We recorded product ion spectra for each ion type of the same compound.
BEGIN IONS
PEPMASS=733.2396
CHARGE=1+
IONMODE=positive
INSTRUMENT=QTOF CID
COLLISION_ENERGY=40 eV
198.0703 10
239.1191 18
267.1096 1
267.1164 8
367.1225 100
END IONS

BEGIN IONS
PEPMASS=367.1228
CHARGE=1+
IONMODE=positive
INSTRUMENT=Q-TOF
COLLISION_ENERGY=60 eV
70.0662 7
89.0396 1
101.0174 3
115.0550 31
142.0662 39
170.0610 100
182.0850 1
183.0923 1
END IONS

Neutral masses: 366.1162 from 733.2396 as [2M+H]+; 366.1155 from 367.1228 as [M+H]+.
Which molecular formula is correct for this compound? C19H18N4O2S. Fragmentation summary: from the [2M+H]+ precursor, 367.1225 C19H19N4O2S+; 239.1191 C15H15N2O+; 198.0703 C8H12N3OS+. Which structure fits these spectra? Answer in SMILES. O=C(Nc1nccs1)C1CCCN1C(=O)Cc1cnc2ccccc2c1. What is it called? 1-[2-(quinolin-3-yl)acetyl]-N-(1,3-thiazol-2-yl)pyrrolidine-2-carboxamide.
